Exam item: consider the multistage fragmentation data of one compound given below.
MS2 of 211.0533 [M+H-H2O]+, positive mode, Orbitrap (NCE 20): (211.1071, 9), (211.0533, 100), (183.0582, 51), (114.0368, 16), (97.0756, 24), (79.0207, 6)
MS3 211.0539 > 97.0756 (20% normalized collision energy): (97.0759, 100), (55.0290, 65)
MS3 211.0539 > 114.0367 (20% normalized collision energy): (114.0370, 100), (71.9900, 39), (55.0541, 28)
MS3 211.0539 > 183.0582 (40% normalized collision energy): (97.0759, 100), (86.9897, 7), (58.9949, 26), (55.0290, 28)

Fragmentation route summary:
C9H11N2O2S+ -(C4H2O2S)-> C5H9N2+
C9H11N2O2S+ -(C4H3NO2)-> C5H8NS+
C9H11N2O2S+ -(CO)-> C8H11N2OS+
Neutral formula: C9H12N2O3S. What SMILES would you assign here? O=C(O)CC1SC(N2CCCC2)=NC1=O.
